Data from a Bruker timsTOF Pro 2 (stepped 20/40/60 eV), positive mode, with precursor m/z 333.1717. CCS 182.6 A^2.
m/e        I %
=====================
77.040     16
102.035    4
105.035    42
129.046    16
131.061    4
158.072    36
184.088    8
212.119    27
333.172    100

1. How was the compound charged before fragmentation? [M+H]+
2. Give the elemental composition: C20H20N4O
3. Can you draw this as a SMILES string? O=C(NC1CCN(c2cnc3ccccc3n2)CC1)c1ccccc1
